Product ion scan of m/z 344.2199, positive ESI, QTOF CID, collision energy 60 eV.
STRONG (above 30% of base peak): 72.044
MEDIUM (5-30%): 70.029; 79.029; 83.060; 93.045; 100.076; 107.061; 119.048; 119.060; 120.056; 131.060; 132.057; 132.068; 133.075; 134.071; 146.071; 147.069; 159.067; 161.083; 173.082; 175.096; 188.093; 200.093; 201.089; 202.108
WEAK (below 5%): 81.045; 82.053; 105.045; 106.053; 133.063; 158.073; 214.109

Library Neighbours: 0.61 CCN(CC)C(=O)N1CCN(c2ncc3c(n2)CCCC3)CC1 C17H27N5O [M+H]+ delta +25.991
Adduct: [M+H]+
Neutral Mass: 343.2121
Candidate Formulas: C17H25N7O (+1.6 ppm), C14H26FN7O2 (-1.7 ppm), C17H33N3S2 (+3.0 ppm), C10H30N7O4P (+8.5 ppm); 24 CHNOPSFCl formulas within 10 ppm
Formula: C17H25N7O
Fragments: 202.108 C10H12N5+; 200.093 C10H10N5+; 188.093 C9H10N5+; 146.071 C8H8N3+; 132.057 C7H6N3+; 120.056 C6H6N3+; 100.076 C5H10NO+; 72.044 C3H6NO+
Groups: urea; piperazine; pyrazole
Smiles: CCN(CC)C(=O)N1CCN(c2ccc(-n3ccc(C)n3)nn2)CC1
